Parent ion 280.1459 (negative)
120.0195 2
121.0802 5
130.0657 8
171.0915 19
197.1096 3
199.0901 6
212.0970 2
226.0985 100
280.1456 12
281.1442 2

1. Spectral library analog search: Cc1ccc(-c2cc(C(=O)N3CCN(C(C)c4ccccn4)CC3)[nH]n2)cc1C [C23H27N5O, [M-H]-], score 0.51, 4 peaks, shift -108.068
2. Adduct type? [M-H]-
3. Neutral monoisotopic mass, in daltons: 281.1528
4. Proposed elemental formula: C17H19N3O
5. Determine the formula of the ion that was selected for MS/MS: C17H18N3O-
6. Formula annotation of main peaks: 226.0985 C13H12N3O-; 171.0915 C11H11N2-
7. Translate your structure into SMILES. Cc1ccc(-c2cc(C(=O)N3CC4(CC4)C3)n[nH]2)c(C)c1
8. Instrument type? Bruker timsTOF Pro 2
9. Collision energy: 40 eV
10. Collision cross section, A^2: 178.8
